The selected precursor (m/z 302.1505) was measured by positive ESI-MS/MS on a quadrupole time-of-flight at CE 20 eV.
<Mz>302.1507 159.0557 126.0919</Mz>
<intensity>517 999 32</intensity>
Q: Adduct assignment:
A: [M+H]+
Q: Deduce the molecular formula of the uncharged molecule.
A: C16H19N3O3
Q: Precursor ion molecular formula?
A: C16H20N3O3+
Q: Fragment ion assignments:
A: 159.0557 C9H7N2O+, 126.0919 C7H12NO+
Q: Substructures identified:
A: ester; lactam; benzene ring; imidazole
Q: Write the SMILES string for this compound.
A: c1(C(=O)OCC2CC(=O)N(CC)C2)ccc2c(c1)ncn2C
